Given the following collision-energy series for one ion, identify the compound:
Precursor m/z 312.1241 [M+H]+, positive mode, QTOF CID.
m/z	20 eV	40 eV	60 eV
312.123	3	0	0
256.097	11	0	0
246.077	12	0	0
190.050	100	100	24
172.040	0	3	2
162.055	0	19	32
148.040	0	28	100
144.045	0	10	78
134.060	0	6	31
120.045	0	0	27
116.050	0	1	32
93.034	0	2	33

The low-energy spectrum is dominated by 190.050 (C10H8NO3+), the high-energy spectrum by 148.040 (C8H6NO2+).
Major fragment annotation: 256.097 C15H14NO3+, 246.077 C13H12NO4+, 190.050 C10H8NO3+, 162.055 C9H8NO2+, 148.040 C8H6NO2+, 144.045 C9H6NO+, 134.060 C8H8NO+, 120.045 C7H6NO+. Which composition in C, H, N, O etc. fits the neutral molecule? C18H17NO4. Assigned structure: CCC(=O)Oc1cccc(N2C(=O)C3C4C=CC(C4)C3C2=O)c1.
